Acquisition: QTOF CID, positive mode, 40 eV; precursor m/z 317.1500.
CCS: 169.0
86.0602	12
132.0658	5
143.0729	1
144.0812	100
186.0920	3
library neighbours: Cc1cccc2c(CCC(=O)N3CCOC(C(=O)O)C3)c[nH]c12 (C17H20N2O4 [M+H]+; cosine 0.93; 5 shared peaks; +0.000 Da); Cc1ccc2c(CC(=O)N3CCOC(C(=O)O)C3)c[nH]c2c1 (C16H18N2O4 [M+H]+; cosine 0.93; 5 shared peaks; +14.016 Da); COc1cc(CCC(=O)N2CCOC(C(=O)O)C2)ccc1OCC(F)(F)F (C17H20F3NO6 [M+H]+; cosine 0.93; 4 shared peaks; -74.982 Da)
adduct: [M+H]+
formula: C17H20N2O4
precursor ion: C17H21N2O4+
smiles: Cc1cccc2c(CCC(=O)N3CCOCC3C(=O)O)c[nH]c12
